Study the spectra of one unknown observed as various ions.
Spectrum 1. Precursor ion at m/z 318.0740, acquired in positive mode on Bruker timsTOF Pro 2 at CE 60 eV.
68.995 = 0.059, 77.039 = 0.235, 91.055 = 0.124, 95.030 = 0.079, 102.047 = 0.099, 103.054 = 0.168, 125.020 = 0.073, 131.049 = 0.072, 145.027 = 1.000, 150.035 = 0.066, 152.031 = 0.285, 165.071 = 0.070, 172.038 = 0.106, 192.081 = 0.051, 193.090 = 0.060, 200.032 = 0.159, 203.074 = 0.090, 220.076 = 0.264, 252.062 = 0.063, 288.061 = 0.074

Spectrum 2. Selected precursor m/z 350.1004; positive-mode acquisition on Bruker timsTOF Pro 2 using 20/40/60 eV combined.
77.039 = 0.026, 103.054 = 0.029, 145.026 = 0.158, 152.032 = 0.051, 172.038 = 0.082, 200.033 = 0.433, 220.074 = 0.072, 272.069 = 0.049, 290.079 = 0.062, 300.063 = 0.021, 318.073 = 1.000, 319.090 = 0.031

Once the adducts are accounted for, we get 349.0929 from 318.0740 as [M+H-CH3OH]+, 349.0931 from 350.1004 as [M+H]+.
What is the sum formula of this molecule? C18H14F3NO3. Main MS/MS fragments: from the [M+H]+ precursor, 318.073 C17H11F3NO2+; 290.079 C16H11F3NO+; 220.074 C15H10NO+; 172.038 C8H5F3N+; 145.026 C7H4F3+. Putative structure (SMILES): c1cc(C(F)(F)F)ccc1NC(=O)c1oc2ccccc2c1COC.
